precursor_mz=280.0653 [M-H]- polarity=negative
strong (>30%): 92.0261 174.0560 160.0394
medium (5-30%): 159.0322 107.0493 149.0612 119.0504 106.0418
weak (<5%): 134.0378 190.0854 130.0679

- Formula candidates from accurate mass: C13H15NO4S (+1.4 ppm), C8H15F4NO3S (+6.0 ppm), C11H12FN5OS (-7.4 ppm); 31 CHNOPSFCl formulas within 10 ppm
- Formula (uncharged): C13H15NO4S
- DBE: 7
- What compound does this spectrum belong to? 3-(3-methoxybenzamido)thiolane-3-carboxylic acid
- Structure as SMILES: COc1cccc(C(=O)NC2(C(=O)O)CCSC2)c1
- Instrument: Bruker timsTOF Pro 2
- Energy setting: 60 eV
- CCS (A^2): 167.5
